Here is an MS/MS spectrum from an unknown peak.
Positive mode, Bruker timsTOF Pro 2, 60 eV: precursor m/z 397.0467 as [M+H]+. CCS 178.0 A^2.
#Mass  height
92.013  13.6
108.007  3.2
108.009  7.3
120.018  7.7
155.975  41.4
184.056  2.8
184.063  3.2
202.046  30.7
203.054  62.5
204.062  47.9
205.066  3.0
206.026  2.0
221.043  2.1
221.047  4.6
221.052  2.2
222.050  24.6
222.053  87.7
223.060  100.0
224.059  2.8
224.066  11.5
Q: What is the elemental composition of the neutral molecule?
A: C17H11F3N2O4S
Q: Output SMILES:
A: O=C(O)c1cc(S(=O)(=O)Nc2ccccc2-c2cc(F)c(F)c(F)c2)c[nH]1
Q: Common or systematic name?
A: 4-({3',4',5'-trifluoro-[1,1'-biphenyl]-2-yl}sulfamoyl)-1H-pyrrole-2-carboxylic acid
